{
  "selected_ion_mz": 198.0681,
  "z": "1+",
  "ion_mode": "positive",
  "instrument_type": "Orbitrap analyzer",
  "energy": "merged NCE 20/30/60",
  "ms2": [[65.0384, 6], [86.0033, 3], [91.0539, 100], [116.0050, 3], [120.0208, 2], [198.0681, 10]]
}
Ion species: [M+H]+. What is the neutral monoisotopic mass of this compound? 197.0607. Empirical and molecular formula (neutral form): C10H12ClNO. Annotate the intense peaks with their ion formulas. 91.0539 C7H7+. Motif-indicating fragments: 91.0539 = benzyl/tropylium. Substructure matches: amide, benzene ring. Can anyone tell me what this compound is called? Beclamide. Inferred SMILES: O=C(CCCl)NCc1ccccc1.
